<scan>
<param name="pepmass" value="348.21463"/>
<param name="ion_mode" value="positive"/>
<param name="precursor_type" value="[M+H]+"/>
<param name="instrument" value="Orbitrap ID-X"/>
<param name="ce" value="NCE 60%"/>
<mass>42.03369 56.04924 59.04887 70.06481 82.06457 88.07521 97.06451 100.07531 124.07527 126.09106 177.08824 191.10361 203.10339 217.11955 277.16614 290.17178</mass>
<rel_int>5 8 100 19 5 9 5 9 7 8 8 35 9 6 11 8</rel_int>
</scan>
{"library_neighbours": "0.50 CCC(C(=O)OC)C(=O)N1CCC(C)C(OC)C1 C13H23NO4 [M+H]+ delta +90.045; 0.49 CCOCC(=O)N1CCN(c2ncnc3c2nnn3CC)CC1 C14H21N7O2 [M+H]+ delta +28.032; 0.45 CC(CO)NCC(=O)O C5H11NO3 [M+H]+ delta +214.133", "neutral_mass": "347.2070", "formula": "C16H25N7O2", "fragments": "191.10361 C8H11N6+; 70.06481 C4H8N+; 59.04887 C3H7O+", "rdbe": "8", "smiles": "C1C2COCCN2CCN1c1nnc(-c2ccnn2C)n1CCOC"}
